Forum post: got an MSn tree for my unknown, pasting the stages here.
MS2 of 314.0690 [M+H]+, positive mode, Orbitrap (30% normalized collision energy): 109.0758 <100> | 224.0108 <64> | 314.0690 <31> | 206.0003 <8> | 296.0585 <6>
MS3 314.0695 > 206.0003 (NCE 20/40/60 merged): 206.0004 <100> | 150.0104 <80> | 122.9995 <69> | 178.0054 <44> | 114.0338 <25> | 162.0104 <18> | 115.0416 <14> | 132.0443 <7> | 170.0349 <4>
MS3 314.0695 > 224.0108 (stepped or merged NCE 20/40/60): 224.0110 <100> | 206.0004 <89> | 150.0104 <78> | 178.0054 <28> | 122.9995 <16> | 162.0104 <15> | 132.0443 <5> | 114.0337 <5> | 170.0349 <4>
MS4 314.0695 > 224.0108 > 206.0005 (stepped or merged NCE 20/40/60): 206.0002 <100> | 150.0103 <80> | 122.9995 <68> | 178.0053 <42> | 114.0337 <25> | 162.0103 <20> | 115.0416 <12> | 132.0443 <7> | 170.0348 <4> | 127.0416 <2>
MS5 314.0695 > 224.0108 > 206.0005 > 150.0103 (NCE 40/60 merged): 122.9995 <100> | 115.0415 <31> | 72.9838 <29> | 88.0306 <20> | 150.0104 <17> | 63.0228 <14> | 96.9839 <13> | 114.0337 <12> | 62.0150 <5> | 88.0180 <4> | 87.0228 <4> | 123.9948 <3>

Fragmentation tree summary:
C16H13ClN3O2+ -(C6H8N2)-> C10H5ClNO2+
{"formula": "C16H12ClN3O2", "smiles": "Cc1cccnc1NC(=O)c1c[nH]c2c(Cl)cccc2c1=O"}
